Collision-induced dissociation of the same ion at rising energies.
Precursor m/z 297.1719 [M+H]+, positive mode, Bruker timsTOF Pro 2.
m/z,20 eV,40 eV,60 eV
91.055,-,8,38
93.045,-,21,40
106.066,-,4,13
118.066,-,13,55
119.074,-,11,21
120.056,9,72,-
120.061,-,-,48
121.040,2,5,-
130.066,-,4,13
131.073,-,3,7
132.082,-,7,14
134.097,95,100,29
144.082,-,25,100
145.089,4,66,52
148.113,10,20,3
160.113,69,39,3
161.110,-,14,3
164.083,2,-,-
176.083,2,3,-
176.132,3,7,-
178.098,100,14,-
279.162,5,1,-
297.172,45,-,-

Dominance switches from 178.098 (C9H12N3O+) to 144.082 (C10H10N+) across the collision energy range.
{"fragments": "178.098 C9H12N3O+, 161.110 C10H13N2+, 160.113 C11H14N+, 148.113 C10H14N+, 145.089 C10H11N+, 144.082 C10H10N+, 134.097 C9H12N+, 132.082 C9H10N+", "formula": "C17H20N4O", "smiles": "Cc1cnc(C(=O)N2Cc3ccccc3N(C)CC2C)cn1"}
